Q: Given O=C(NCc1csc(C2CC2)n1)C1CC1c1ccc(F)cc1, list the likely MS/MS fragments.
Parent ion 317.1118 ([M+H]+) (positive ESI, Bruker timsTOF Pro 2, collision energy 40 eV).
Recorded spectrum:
68.050 28 C4H6N+
70.995 153
109.045 70 C7H6F+
115.055 210
125.039 36 C10H5+
133.045 73 C9H6F+
135.061 626 C9H8F+
138.038 999
140.034 53
143.050 25 C10H7O+
145.046 987 C10H6F+
155.064 28
163.056 432 C10H8FO+
173.052 85
